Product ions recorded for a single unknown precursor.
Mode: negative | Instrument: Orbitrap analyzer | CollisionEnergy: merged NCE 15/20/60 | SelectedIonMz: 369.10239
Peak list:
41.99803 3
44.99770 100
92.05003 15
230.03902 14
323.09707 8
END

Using [M+HCOO]-, the arithmetic 369.10239 - 44.9982 gives 324.1042 Da for M.
Taking C17H16N4OS from the 31 candidates at 5 ppm (-0.9 ppm error, RDBE 12).
Breaking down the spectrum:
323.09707 C17H15N4OS-, loss of formic acid from the adduct (CH2O2)
230.03902 C11H8N3OS-, loss of C7H9NO2
92.05003 C6H6N-, loss of C12H11N3O3S
Substructure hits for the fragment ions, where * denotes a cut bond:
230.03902 *C(=O)NCCc1csc(-c2ccccn2)n1
92.05003 *Nc1ccccc1
Structure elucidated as O=C(NCCc1csc(-c2ccccn2)n1)Nc1ccccc1; its formula is C17H16N4OS.
